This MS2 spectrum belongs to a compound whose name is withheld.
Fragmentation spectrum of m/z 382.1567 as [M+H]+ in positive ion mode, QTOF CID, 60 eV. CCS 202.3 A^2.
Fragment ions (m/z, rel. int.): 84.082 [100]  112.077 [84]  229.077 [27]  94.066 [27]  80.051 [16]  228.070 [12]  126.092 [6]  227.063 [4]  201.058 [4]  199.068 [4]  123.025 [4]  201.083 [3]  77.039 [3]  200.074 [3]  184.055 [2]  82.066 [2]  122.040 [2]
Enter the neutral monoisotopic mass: 381.1489
Any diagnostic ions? 84.082 = tetrahydropyridinium (piperidine type)
What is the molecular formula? C21H20FN3O3
Anyone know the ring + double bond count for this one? 13
What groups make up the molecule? amide, benzene ring, piperidine, aryl fluoride
Compound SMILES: CC(=O)N1CCC(C(=O)Nc2ccc3nc(-c4ccc(F)cc4)oc3c2)CC1
